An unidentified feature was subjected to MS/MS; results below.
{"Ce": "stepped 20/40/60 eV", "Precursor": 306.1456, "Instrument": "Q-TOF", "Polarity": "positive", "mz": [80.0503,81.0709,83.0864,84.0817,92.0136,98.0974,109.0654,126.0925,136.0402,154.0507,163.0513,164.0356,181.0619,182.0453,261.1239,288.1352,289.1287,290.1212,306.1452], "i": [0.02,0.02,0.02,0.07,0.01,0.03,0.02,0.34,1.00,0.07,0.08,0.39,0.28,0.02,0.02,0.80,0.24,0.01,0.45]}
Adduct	[M+H]+
Neutral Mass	305.1376
Precursor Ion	C15H20N3O4+
Fragments	288.1352 C15H18N3O3+; 164.0356 C8H6NO3+; 136.0402 C7H6NO2+
Neutral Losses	H2O (water) to 288.1352
Diagnostic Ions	84.0817 = tetrahydropyridinium (piperidine type)
Formula	C15H19N3O4
Rdbe	8
Groups	amide; lactam; pyridine
Smiles	CC1(C)NC(=O)CCC1NC(=O)c1cc2c(cn1)OCCO2
